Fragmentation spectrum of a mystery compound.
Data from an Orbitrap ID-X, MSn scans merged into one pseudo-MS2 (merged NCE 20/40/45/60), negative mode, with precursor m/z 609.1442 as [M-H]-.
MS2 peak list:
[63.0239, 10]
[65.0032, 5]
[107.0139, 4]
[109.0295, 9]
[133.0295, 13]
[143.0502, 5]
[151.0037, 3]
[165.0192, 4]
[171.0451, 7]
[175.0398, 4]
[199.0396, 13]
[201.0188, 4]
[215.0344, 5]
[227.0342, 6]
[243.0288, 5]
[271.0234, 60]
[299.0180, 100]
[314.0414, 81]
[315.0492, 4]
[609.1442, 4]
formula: C27H30O16
smiles: COc1cc(O)c2c(=O)c(OC3OC(CO)C(O)C(O)C3OC3OCC(O)C(O)C3O)c(-c3ccc(O)c(O)c3)oc2c1
